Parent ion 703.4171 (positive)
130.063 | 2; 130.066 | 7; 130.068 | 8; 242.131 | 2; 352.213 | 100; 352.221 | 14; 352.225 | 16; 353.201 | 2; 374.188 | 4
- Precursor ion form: [2M+H]+
- Empirical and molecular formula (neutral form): C20H25N5O
- 2D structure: Cc1nn(C)c(C)c1C1C(NCc2cccc3[nH]ccc23)CC(=O)N1C
- Exam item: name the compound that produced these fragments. (4R,5S)-4-{[(1H-indol-4-yl)methyl]amino}-1-methyl-5-(1,3,5-trimethyl-1H-pyrazol-4-yl)pyrrolidin-2-one
- Which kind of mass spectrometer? Bruker timsTOF Pro 2
- Which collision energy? 20 eV
